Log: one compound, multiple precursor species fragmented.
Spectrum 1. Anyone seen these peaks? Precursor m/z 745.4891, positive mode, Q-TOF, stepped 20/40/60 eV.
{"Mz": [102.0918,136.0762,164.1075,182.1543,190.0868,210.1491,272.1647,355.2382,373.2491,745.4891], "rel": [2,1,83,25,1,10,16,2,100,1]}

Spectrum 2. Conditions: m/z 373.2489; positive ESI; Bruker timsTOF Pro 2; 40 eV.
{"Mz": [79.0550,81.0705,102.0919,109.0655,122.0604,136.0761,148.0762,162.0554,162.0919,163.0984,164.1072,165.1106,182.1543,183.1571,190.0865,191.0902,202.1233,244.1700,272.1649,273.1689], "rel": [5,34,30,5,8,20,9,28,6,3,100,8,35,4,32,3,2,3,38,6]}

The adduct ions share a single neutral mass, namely 372.2409 from 745.4891 as [2M+H]+, 372.2416 from 373.2489 as [M+H]+.
What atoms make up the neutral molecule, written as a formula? C22H32N2O3. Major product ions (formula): from the [2M+H]+ precursor, 373.2491 C22H33N2O3+, 272.1647 C17H22NO2+, 210.1491 C12H20NO2+, 182.1543 C11H20NO+, 164.1075 C10H14NO+. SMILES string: O=C(C1CCC(NC(=O)C(C)(C)C)CC1)N1CCC(C)c2cccc(O)c21.
